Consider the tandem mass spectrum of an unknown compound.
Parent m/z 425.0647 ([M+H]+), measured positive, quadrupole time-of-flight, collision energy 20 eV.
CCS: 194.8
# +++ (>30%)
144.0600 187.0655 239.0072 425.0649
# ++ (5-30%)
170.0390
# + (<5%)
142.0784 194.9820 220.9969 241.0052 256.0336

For [M+H]+ the neutral molecule weighs 425.0647 - 1.0073 = 424.0574.
Elemental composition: C17H21BrN4O2S, +1.3 ppm, RDBE 9.
How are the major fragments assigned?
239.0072 C11H12BrO+, loss of C6H10N4OS
187.0655 C6H11N4OS+, loss of C11H11BrO
170.0390 C6H8N3OS+, loss of C11H14BrNO
144.0600 C5H10N3S+, loss of C12H12BrNO2
The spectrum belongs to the C17H21BrN4O2S compound CC(C)c1nnc(NC(=O)NC2(c3cccc(Br)c3)CCOCC2)s1.
